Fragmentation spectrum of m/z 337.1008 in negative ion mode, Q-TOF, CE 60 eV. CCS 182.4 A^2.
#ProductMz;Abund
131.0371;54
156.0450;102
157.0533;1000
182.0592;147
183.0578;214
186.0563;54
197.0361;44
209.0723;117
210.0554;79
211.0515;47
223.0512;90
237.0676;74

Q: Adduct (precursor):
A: [M-H]-
Q: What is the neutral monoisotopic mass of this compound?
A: 338.1078
Q: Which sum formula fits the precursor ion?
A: C16H15F2N2O4-
Q: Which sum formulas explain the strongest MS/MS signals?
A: 223.0512 C13H7N2O2-, 211.0515 C12H7N2O2-, 210.0554 C13H8NO2-, 209.0723 C13H9N2O-, 186.0563 C11H8NO2-, 182.0592 C12H8NO-, 157.0533 C10H7NO-, 156.0450 C10H6NO-
Q: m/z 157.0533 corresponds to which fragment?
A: C10H7NO-
Q: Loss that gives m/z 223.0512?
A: C3H8F2O2
Q: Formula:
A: C16H16F2N2O4
Q: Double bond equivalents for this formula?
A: 9
Q: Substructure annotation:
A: carboxylic acid, amide, methoxy, benzene ring, pyridine
Q: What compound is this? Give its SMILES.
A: COc1ccc2cc(C(=O)NC(CC(F)F)C(=O)O)c(C)nc2c1
